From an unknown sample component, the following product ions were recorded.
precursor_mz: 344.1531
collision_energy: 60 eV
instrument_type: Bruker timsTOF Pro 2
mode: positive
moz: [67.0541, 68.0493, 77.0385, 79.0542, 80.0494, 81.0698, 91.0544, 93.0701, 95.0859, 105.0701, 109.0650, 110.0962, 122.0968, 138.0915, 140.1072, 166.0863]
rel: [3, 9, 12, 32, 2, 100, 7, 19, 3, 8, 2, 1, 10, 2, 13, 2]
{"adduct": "[M+H]+", "formula": "C16H25NO5S", "smiles": "COC(=O)C1CCCCC1S(=O)(=O)N1CC2CC3CC2C1C3O", "name": "methyl 2-({2-hydroxy-4-azatricyclo[4.2.1.0,3,7]nonan-4-yl}sulfonyl)cyclohexane-1-carboxylate"}
